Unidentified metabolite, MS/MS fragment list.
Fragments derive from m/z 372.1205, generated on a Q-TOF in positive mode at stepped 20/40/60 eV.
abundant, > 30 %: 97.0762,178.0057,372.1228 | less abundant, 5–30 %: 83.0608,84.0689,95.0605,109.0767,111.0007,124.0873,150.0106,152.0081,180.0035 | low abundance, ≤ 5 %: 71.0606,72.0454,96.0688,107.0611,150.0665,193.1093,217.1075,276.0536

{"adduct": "[M+Na]+", "neutral_mass": "349.1306", "precursor_ion": "C16H20ClN5NaO2+", "fragments": "178.0057 C9H5ClNO+; 124.0873 C6H10N3+; 109.0767 C6H9N2+; 107.0611 C6H7N2+; 97.0762 C5H9N2+; 96.0688 C5H8N2+; 95.0605 C5H7N2+; 83.0608 C4H7N2+", "formula": "C16H20ClN5O2", "rdbe": "9", "groups": "amide, pyrrolidine, pyrazole, aryl chloride", "name": "N-{[1-(4-chloro-1-methyl-1H-pyrrole-2-carbonyl)pyrrolidin-2-yl]methyl}-1-methyl-1H-pyrazole-4-carboxamide", "smiles": "n1(C)cc(C(=O)NCC2CCCN2C(=O)c2cc(Cl)cn2C)cn1"}
